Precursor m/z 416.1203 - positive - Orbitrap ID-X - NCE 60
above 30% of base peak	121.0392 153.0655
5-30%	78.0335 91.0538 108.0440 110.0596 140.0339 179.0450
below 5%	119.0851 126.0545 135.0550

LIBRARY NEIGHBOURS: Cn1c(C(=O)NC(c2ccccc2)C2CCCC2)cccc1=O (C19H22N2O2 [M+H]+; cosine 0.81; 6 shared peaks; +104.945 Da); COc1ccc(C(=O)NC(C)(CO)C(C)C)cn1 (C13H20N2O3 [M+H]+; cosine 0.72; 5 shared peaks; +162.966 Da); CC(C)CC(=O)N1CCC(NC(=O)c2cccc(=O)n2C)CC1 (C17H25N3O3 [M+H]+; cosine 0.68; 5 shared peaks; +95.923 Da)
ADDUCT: [M+H]+
FORMULA: C21H16F3N3O3
GROUPS: amide; imide; methoxy; urea; benzene ring; pyridine; trifluoromethyl
NAME: S1P1 Agonist III
SMILES: COc1ccncc1C(=O)NC(=O)Nc1ccc(-c2ccccc2)c(C(F)(F)F)c1
